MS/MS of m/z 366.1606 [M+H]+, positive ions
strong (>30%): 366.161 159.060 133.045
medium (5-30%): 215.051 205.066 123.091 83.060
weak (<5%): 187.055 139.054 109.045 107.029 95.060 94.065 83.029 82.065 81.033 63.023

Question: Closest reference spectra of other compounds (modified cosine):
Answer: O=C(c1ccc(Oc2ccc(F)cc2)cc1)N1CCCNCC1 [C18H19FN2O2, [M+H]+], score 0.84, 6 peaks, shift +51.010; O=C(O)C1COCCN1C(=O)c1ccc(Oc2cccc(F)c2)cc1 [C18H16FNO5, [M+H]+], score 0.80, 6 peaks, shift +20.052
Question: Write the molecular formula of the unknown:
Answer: C21H20FN3O2
Question: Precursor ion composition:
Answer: C21H21FN3O2+
Question: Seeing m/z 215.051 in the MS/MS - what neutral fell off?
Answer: C8H13N3
Question: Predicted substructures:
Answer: amide; benzene ring; imidazole; aryl fluoride
Question: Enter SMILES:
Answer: Cc1nccn1CC1CN(C(=O)c2cccc(Oc3ccc(F)cc3)c2)C1
Question: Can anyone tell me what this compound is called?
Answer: 1-({1-[3-(4-fluorophenoxy)benzoyl]azetidin-3-yl}methyl)-2-methyl-1H-imidazole
Question: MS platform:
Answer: Orbitrap ID-X, MSn scans merged into one pseudo-MS2
Question: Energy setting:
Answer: stepped or merged NCE 15/20/40/45/60
